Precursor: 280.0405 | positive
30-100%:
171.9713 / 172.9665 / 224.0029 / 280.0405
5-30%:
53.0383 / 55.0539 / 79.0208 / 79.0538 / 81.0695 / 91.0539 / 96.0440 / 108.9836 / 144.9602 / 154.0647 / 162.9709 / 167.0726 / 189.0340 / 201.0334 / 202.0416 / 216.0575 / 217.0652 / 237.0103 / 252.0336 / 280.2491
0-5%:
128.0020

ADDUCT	[M+H-H2O]+
FORMULA	C13H13Cl2N3O
FRAGMENTS	144.9602 C6H3Cl2+, 108.9836 C6H2Cl+, 55.0539 C4H7+, 53.0383 C4H5+
RDBE	8
SMILES	OC1(Cc2cn(-c3ccc(Cl)c(Cl)c3)nn2)CCC1
INSTRUMENT	Orbitrap ID-X
COLLISION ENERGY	NCE 20/30/60 merged
